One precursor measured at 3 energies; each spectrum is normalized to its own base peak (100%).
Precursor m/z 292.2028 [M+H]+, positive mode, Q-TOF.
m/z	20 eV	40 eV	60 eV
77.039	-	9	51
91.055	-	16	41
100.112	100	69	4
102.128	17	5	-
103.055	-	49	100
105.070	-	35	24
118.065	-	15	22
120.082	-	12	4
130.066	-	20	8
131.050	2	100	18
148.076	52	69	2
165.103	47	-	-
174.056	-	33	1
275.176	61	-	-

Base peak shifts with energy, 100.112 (C6H14N+) first, then 103.055 (C8H7+) at the top of the ramp.
formula	C16H25N3O2
smiles	CCC(CC)CNC(=O)NCCc1cccc(C(N)=O)c1
